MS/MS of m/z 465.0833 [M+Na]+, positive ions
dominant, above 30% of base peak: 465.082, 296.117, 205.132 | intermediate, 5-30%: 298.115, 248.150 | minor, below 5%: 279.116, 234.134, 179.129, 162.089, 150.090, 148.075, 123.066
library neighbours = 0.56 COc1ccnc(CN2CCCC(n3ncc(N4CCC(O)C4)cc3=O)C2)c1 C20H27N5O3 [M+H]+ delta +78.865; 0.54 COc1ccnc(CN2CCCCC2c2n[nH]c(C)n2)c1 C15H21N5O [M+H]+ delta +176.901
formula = C19H27BrN2O3S
precursor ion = C19H27BrN2NaO3S+
groups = amide, benzene ring, piperidine, aryl bromide
smiles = CC(C)C(=O)NCC1CCCN(C(=O)CS(=O)Cc2ccc(Br)cc2)C1
instrument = Bruker timsTOF Pro 2
collision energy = stepped 20/40/60 eV
ccs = 200.8
